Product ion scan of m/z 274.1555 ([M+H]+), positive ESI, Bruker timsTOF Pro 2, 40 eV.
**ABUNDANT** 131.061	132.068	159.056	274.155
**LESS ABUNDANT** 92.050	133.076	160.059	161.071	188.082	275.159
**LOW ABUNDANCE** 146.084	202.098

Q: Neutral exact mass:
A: 273.1477
Q: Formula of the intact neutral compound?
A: C15H19N3O2
Q: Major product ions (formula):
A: 159.056 C9H7N2O+, 132.068 C8H8N2+, 131.061 C8H7N2+
Q: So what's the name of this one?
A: 1-methyl-5-(2-methyl-1,4-oxazepane-4-carbonyl)-1H-1,3-benzodiazole
Q: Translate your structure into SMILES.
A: CC1CN(C(=O)c2ccc3c(c2)ncn3C)CCCO1
